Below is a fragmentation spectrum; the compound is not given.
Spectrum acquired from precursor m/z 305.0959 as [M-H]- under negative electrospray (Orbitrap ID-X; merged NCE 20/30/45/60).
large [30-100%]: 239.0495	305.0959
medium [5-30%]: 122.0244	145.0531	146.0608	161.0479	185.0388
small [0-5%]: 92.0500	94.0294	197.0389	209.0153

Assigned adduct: [M-H]-. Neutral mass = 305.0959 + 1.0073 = 306.1032 Da.
A 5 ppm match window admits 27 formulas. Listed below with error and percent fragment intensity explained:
C15H18N2O3S -2.1 ppm, 100%
C13H12F2N6O -2.9 ppm, 84%
C7H20ClFN6O2S -3.0 ppm, 65%
Fragment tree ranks C15H18N2O3S first (-2.1 ppm, RDBE 8).
Fragment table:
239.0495 C10H11N2O3S-, loss of C5H6
185.0388 C7H9N2O2S-, loss of C8H8O
146.0608 C9H8NO-, loss of C6H9NO2S
145.0531 C9H7NO-, loss of C6H10NO2S
For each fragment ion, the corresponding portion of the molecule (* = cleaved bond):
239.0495 *CC(*)C(=O)Nc1ccc(S(=O)(=O)NC)cc1
185.0388 *Nc1ccc(S(=O)(=O)NC)cc1
Record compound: N-[4-(methylsulfamoyl)phenyl]bicyclo[2.2.1]hept-5-ene-2-carboxamide [C15H18N2O3S] CNS(=O)(=O)c1ccc(NC(=O)C2CC3C=CC2C3)cc1
